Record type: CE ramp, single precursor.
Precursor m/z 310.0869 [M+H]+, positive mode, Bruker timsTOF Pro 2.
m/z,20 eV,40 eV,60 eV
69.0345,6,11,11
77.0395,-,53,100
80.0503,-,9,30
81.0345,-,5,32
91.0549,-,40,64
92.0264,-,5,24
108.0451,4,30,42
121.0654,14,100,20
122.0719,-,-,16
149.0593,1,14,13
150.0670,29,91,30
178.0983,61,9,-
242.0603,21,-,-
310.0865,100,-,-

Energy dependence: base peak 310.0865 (C13H16N3O4S+) at low CE -> 77.0395 (C6H5+) at high CE.
Which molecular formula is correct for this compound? C13H15N3O4S. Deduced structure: CCOc1cccc(S(=O)(=O)Nc2noc(C3CC3)n2)c1.
